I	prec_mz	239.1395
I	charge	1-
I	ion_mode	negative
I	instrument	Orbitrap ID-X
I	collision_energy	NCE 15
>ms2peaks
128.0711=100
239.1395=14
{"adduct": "[M-H]-", "neutral_mass": "240.1474", "precursor_ion": "C12H19N2O3-", "fragments": "128.0711 C6H10NO2-", "formula": "C12H20N2O3", "rdbe": "4", "groups": "carboxylic acid; urea; piperidine", "smiles": "O=C(O)C1CCCN(C(=O)NC2CCCC2)C1"}
